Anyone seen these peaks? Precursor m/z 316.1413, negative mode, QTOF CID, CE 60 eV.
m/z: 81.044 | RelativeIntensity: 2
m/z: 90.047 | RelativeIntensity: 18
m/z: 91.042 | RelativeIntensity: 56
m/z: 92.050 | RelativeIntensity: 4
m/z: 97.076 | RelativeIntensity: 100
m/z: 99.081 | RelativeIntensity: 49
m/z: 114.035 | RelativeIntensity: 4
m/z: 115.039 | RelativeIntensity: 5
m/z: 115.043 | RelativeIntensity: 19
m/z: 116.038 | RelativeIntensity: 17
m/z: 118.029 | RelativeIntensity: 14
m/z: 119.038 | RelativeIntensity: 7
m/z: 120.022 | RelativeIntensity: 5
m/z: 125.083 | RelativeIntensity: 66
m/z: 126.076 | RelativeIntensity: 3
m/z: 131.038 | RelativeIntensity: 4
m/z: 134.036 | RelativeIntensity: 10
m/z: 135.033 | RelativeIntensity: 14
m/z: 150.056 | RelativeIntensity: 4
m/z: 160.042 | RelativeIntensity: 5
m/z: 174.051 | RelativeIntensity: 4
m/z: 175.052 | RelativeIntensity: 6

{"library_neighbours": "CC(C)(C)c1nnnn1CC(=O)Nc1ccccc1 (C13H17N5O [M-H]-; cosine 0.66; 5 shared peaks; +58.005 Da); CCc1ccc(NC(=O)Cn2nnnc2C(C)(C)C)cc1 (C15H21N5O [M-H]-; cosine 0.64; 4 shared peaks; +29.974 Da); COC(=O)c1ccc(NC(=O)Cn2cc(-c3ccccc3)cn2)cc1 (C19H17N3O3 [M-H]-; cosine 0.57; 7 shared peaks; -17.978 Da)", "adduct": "[M-H]-", "neutral_mass": "317.1488", "formula": "C15H19N5O3", "smiles": "COC(=O)c1ccc(NC(=O)Cn2nnnc2C(C)(C)C)cc1"}
